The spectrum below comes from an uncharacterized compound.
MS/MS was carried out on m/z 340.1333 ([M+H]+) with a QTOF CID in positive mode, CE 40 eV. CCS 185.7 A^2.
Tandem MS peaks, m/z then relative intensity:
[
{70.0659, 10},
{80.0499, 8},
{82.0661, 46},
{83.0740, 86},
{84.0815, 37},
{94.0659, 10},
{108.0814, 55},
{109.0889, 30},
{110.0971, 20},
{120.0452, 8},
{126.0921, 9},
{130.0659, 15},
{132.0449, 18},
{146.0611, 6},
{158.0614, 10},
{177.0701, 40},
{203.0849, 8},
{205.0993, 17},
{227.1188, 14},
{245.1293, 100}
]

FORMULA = C15H21N3O4S
SMILES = CNS(=O)(=O)C1CCN(CC(O)COc2ccc(C#N)cc2)C1
